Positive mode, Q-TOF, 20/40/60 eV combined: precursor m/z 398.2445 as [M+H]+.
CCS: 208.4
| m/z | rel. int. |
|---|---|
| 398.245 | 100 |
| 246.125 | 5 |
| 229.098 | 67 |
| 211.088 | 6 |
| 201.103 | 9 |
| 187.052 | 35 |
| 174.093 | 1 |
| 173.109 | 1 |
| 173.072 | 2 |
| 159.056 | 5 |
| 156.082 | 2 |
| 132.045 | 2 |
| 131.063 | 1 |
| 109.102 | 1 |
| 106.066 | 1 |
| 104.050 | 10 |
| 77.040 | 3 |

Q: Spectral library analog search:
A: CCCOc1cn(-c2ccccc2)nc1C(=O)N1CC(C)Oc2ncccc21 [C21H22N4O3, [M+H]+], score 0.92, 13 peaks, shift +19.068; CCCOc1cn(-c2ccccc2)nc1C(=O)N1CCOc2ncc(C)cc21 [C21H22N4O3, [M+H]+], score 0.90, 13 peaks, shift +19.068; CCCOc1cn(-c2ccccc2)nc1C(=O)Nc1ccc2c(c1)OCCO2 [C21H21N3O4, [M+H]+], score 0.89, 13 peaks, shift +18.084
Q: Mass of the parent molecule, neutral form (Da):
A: 397.2365
Q: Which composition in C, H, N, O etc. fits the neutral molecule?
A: C23H31N3O3
Q: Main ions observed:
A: 229.098 C13H13N2O2+; 187.052 C10H7N2O2+; 104.050 C7H6N+
Q: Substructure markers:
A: 77.040 = phenyl
Q: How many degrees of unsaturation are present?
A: 10
Q: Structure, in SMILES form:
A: CCCOc1cn(-c2ccccc2)nc1C(=O)NC1CCC2(CCOCC2)CC1
Q: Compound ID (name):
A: N-{3-oxaspiro[5.5]undecan-9-yl}-1-phenyl-4-propoxy-1H-pyrazole-3-carboxamide
